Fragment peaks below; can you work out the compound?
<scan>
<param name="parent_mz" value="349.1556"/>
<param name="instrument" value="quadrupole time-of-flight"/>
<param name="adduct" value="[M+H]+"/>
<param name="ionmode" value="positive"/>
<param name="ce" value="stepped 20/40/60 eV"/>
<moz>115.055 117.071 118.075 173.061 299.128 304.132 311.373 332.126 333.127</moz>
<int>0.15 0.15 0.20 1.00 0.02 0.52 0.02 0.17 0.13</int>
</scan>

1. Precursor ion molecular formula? C21H21N2O3+
2. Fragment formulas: 333.127 C20H17N2O3+, 173.061 C11H9O2+, 117.071 C9H9+, 115.055 C9H7+
3. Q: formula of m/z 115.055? C9H7+
4. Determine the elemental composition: C21H20N2O3
5. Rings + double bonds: 13
6. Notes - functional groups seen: amide; benzene ring; furan
7. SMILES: Cc1cc2cc(C(=O)N3Cc4ccccc4CC3C(N)=O)oc2cc1C
